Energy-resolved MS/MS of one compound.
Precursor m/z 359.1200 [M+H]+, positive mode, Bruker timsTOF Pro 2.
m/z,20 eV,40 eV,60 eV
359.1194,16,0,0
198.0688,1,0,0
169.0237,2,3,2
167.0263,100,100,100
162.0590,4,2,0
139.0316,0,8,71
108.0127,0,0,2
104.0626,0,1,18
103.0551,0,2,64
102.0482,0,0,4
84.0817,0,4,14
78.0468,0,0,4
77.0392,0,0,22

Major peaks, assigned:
167.0263 C9H8ClO+; 139.0316 C8H8Cl+; 104.0626 C8H8+; 103.0551 C8H7+; 84.0817 C5H10N+; 77.0392 C6H5+
Q: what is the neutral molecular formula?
C16H23ClN2O3S
Which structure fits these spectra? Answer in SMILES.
O=C(c1cc(C)c(C)cc1Cl)N(C)C1CCN(S(C)(=O)=O)CC1
